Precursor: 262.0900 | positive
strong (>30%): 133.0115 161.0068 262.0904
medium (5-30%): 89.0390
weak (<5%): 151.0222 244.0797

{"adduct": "[M+H]+", "formula": "C14H15NO2S", "fragments": "244.0797 C14H14NOS+; 161.0068 C9H5OS+; 133.0115 C8H5S+", "smiles": "O=C(c1ccc2sccc2c1)N1CCC(O)CC1", "instrument": "Bruker timsTOF Pro 2", "collision_energy": "stepped 20/40/60 eV", "ccs": "159.7"}
